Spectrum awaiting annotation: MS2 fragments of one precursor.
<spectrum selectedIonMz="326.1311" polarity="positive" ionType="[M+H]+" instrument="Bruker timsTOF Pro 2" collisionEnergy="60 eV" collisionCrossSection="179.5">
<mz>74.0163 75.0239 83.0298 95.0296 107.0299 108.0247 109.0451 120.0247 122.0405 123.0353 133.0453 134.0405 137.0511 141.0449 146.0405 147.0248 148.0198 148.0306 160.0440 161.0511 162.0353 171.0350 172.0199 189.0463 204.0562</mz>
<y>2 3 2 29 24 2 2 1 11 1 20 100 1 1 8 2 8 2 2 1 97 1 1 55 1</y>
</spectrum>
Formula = C18H16FN3O2
Smiles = c1(-c2ccc(F)cc2)n[nH]cc1C(=O)NCCOc1ccccc1
